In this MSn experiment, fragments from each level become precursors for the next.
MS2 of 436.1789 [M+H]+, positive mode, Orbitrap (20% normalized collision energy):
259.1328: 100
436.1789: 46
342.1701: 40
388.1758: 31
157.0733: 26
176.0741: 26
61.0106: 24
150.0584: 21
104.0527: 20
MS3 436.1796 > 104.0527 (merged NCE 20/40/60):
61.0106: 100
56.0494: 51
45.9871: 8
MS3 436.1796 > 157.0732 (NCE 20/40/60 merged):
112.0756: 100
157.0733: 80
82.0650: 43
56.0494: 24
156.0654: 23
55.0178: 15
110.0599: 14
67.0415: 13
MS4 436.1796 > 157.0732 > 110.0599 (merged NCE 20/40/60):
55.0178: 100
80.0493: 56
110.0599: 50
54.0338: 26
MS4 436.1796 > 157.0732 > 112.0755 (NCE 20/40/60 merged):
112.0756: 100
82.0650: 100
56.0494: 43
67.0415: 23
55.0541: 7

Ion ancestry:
C22H30NO6S+ -(C18H20O6)-> C4H10NS+
C22H30NO6S+ -(C15H19O3S)-> C7H11NO3+ -(CH3O2)-> C6H8NO+
C22H30NO6S+ -(C15H19O3S)-> C7H11NO3+ -(CHO2)-> C6H10NO+
- What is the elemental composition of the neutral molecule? C22H29NO6S
- What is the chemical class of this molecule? Carboxylic acids and derivatives
- Top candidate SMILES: CCCCc1cc(=O)oc2c(C)c(OC(C)C(=O)NC(CCSC)C(=O)O)ccc12
- Compound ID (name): EiM07-16990
